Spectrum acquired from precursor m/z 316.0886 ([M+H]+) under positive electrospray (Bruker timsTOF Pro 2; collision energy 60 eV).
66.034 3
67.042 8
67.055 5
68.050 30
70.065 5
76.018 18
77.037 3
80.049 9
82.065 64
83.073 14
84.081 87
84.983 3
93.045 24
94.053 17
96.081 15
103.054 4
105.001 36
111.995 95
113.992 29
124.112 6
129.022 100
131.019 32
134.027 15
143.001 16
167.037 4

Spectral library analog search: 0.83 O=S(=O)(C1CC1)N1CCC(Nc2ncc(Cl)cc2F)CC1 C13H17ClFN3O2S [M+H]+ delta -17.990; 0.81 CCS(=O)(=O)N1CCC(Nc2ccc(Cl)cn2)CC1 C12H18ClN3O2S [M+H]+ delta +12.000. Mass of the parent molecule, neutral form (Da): 315.0808. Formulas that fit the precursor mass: C13H18ClN3O2S (+1.6 ppm), C8H13ClF3N7O (-2.8 ppm), C11H9N9O3 (-4.8 ppm), C12H15FN3O4P (+9.2 ppm), C8H16ClF2N7S (-9.9 ppm); 57 CHNOPSFCl formulas within 10 ppm. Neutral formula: C13H18ClN3O2S. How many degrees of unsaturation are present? 6. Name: 5-chloro-N-[1-(cyclopropanesulfonyl)piperidin-4-yl]pyridin-2-amine. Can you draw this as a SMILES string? O=S(=O)(C1CC1)N1CCC(Nc2ccc(Cl)cn2)CC1.
